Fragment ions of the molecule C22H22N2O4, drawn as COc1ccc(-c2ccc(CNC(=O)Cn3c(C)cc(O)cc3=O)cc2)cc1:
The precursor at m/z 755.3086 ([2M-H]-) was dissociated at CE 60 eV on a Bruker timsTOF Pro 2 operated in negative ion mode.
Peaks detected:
-----
m/z:138.056 | abundance:8 | assignment:C7H8NO2-
m/z:164.035 | abundance:13 | assignment:C8H6NO3-
m/z:295.109 | abundance:4
m/z:359.141 | abundance:7 | assignment:C22H19N2O3-
m/z:377.151 | abundance:100 | assignment:C22H21N2O4-
-----
Ion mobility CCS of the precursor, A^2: 257.4
